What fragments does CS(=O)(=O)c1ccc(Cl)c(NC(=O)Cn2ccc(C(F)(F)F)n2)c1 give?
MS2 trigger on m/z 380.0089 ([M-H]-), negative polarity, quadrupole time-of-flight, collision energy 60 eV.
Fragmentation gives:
> 30 %: 117.0219 / 135.0182
5–30 %: 89.0272 / 125.0034 / 133.0178 / 129.0272 / 68.9958 / 196.0520 / 196.0106 / 265.0489
≤ 5 %: 203.9896 / 225.0324
